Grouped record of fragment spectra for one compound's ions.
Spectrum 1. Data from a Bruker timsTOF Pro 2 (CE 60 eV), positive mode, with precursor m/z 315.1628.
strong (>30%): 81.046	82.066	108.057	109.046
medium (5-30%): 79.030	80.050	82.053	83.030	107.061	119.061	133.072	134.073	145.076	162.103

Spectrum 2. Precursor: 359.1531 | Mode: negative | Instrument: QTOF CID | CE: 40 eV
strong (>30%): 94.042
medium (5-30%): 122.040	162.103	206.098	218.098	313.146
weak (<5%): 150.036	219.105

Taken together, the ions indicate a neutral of 314.1555 from 315.1628 as [M+H]+; 314.1549 from 359.1531 as [M+HCOO]-.
formula: C17H19FN4O
fragments: from the [M+HCOO]- precursor, 313.146 C17H18FN4O-; 206.098 C12H13FNO-; 162.103 C9H12N3-; 122.040 C7H5FN-; 94.042 C4H4N3-
smiles: O=C(NCc1cccc(F)c1)C1CCN(c2cnccn2)CC1
name: N-[(3-fluorophenyl)methyl]-1-(pyrazin-2-yl)piperidine-4-carboxamide
